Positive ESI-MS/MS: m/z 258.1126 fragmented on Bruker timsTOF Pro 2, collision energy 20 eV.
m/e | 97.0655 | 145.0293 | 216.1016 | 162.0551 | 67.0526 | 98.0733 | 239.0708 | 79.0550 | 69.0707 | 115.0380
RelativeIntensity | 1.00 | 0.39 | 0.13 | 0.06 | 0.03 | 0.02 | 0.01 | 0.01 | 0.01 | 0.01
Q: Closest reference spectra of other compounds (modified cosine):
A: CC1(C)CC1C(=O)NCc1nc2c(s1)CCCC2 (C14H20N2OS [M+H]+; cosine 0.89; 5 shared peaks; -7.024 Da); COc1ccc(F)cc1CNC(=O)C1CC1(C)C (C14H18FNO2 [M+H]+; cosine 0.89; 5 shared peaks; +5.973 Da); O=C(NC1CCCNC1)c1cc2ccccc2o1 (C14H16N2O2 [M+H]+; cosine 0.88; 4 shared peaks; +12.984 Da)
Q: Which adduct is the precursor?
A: [M+H-H2O]+
Q: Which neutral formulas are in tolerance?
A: C15H17NO4 (+0.5 ppm), C8H17N7O2S (-2.0 ppm), C10H20F3NO2S (-2.9 ppm), C9H18N5O3P (+4.2 ppm), C13H22FNS2 (-6.8 ppm); 18 CHNOPSFCl formulas within 10 ppm
Q: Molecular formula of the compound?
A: C15H17NO4
Q: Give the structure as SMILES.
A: O=C(O)CC(C)(CC)NC(=O)c1coc2ccccc12
